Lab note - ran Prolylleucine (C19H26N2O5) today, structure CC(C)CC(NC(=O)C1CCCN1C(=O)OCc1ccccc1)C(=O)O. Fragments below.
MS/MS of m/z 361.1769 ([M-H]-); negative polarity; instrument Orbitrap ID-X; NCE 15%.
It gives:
{"productMz": [253.1183, 361.1750, 139.0513, 209.1291], "rel_int": [1.00, 0.08, 0.07, 0.03], "assignment": ["C12H17N2O4-", "C19H25N2O5-", "C6H7N2O2-", "C11H17N2O2-"]}
